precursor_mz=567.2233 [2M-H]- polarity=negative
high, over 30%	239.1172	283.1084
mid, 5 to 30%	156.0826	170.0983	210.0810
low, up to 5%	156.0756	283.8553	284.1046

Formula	C16H16N2O3
Fragments	283.1084 C16H15N2O3-, 239.1172 C15H15N2O-, 210.0810 C13H10N2O-, 156.0826 C11H10N-
Rdbe	10
Smiles	Cc1ccc2cc(C(=O)NC3(C(=O)O)CC3)c(C)nc2c1
Instrument	Bruker timsTOF Pro 2
Collision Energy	40 eV
Ccs	235.3
